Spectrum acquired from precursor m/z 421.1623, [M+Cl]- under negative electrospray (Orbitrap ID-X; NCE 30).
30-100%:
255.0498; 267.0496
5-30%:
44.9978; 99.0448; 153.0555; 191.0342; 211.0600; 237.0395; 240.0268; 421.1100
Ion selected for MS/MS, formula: C19H30ClO8-. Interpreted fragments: 211.0600 C10H11O5-; 153.0555 C8H9O3-; 99.0448 C5H7O2-; 44.9978 CHO2-. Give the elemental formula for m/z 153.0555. C8H9O3-. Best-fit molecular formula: C19H30O8. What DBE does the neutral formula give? 5. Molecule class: Fatty Acyls / Fatty acyl glycosides. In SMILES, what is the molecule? CC1=CC(=O)CC(C)(C)C1C=CC(CO)OC1OC(CO)C(O)C(O)C1O.
